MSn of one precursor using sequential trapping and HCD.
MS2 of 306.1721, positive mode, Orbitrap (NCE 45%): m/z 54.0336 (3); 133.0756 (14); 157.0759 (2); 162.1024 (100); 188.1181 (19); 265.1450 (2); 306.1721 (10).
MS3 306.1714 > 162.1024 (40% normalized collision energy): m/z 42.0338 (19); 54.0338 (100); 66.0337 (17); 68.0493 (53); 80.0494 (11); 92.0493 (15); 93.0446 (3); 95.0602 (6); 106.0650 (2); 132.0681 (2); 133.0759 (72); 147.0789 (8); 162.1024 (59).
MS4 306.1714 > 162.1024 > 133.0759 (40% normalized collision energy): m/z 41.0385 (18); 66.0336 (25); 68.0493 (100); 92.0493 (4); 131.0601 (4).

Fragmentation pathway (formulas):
C18H20N5+ -(C9H8N2)-> C9H12N3+ -(CH3N)-> C8H9N2+
- What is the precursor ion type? [M+H]+
- What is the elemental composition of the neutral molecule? C18H19N5
- Propose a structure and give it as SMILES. Cc1cc(N2CC(n3cnc4ccccc43)C2)nc(C2CC2)n1
